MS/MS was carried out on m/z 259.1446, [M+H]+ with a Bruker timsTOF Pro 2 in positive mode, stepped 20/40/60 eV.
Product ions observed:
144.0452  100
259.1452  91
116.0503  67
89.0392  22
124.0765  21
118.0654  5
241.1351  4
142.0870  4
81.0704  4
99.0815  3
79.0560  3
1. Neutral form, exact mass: 258.1368
2. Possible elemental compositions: C8H18N8S (-0.7 ppm), C7H20ClFN6O (+0.8 ppm), C15H18N2O2 (+1.9 ppm), C14H23ClO2 (-5.2 ppm), C8H15FN8O (+7.9 ppm); 13 CHNOPSFCl formulas within 10 ppm
3. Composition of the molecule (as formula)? C15H18N2O2
4. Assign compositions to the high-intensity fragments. 241.1351 C15H17N2O+; 144.0452 C9H6NO+; 124.0765 C7H10NO+; 118.0654 C8H8N+; 116.0503 C8H6N+
5. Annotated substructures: amide; alcohol; pyridine; pyrrolidine
6. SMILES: CC1(C)C(O)CCN1C(=O)c1cc2ccccn2c1
